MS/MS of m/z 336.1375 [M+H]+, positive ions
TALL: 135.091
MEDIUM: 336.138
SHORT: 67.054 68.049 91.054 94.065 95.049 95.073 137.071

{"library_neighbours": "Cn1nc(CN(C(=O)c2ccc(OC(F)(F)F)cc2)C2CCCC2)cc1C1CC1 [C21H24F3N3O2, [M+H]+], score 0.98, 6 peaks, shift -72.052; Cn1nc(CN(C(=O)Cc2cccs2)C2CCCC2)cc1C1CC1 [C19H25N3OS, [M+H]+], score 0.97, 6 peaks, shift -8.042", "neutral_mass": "335.1304", "formula": "C16H21N3O3S", "fragments": "135.091 C8H11N2+; 67.054 C5H7+", "smiles": "c1ccc(OCC)c(S(=O)(=O)NCc2cc(C3CC3)n(C)n2)c1", "instrument": "Orbitrap ID-X", "collision_energy": "merged NCE 20/30/60"}
